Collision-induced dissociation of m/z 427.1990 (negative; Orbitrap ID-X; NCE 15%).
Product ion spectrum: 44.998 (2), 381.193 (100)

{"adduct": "[M+HCOO]-", "formula": "C21H26N4O3", "neutral_losses": "CH2O2 (formic acid from the adduct) to 381.193", "groups": "amide; methoxy; benzene ring; pyridine; piperidine", "smiles": "COc1cccc(C(=O)NCC(=O)NCC2CCN(c3ccncc3)CC2)c1"}
